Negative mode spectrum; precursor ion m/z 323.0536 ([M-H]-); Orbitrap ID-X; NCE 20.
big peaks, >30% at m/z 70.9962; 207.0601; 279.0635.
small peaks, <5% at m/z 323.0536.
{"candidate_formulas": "C22H12OS (0.0 ppm), C14H16N2O3S2 (+2.0 ppm), C8H14Cl2N8O2 (-2.5 ppm), C17H7F3N4 (-4.3 ppm); 51 CHNOPSFCl formulas within 5 ppm", "formula": "C14H16N2O3S2", "fragments": "279.0635 C13H15N2OS2-", "smiles": "CCc1sc(C(=O)NCc2nc(C)c(C(=O)O)s2)cc1C"}
